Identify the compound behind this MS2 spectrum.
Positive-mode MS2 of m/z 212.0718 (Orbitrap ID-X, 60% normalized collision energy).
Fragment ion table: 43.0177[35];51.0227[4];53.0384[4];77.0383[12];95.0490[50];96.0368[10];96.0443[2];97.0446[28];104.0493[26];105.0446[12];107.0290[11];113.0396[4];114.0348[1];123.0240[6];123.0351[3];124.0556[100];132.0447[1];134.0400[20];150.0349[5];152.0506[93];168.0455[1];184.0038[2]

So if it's [M+H]+, the molecule itself is 212.0718 - 1.0073 = 211.0645 Da.
At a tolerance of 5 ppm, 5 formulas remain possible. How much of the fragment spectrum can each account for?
C10H10FNO3 +0.2 ppm, 96%
C8H12F3NS +1.3 ppm, 11%
C6H9N7S +2.4 ppm, 7%
C5H11ClFN5O +4.3 ppm, 33%
The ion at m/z 124.0556 discriminates the candidates: C10H10FNO3 gives C7H7FN+, while C5H11ClFN5O offers no subformula.
Looks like C10H10FNO3 is the answer: fragments fit, +0.2 ppm, RDBE 6.
MS2 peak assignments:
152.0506 C8H7FNO+, loss of C2H4O2
124.0556 C7H7FN+, loss of C3H4O3
97.0446 C6H6F+, loss of C4H5NO3
95.0490 C6H7O+, loss of C4H4FNO2
43.0177 C2H3O+, loss of C8H8FNO2
Which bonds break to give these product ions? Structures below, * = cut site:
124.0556 *c1cccc(F)c1N(*)C
97.0446 *c1cccc(F)c1*
Structure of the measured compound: 3-fluoro-2-(N-methylacetamido)benzoic acid, C10H10FNO3, CC(=O)N(C)c1c(F)cccc1C(=O)O.
